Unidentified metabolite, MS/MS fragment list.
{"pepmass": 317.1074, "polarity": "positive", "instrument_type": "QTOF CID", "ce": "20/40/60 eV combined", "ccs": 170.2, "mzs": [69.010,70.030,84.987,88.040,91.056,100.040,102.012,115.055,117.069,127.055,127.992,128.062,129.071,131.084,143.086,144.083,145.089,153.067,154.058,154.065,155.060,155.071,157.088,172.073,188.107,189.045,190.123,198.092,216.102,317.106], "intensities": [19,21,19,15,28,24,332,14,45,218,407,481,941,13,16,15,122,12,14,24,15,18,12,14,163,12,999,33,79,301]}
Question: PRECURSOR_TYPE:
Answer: [M+H]+
Question: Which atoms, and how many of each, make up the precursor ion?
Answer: C15H17N4O2S+
Question: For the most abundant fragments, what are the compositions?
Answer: 190.123 C12H16NO+, 188.107 C12H14NO+, 145.089 C10H11N+, 129.071 C10H9+, 128.062 C10H8+, 127.992 C3H2N3OS+, 127.055 C10H7+, 102.012 C2H4N3S+
Question: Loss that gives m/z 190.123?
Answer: C3HN3OS
Question: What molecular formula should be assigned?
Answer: C15H16N4O2S
Question: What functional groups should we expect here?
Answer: urea, benzene ring, morpholine
Question: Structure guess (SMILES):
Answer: c1(NC(=O)N2CCOC3(CCc4ccccc43)C2)nncs1
